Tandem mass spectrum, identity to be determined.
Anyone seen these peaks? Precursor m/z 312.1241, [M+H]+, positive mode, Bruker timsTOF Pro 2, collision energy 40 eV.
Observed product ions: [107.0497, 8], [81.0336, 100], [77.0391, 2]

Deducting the [M+H]+ adduct from the precursor gives 312.1241 - 1.0073 = 311.1168 Da.
Entry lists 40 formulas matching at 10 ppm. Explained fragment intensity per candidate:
C11H14F5N5 -0.4 ppm, 100%
C19H13N5 -0.9 ppm, 100%
C18H17NO4 +3.4 ppm, 100%
C18H18ClN3 -6.8 ppm, 100%
Coverage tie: C18H17NO4 and C19H13N5. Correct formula C18H17NO4, mass error +3.4 ppm, RDBE 11.
Given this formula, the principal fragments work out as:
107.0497 C7H7O+, loss of C11H11NO3
81.0336 C5H5O+, loss of C13H13NO3
Fragmentation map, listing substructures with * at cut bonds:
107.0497 *COc1ccccc1
The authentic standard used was N,N-bis[(furan-2-yl)methyl]-2-phenoxyacetamide, C18H17NO4, SMILES O=C(COc1ccccc1)N(Cc1ccco1)Cc1ccco1.
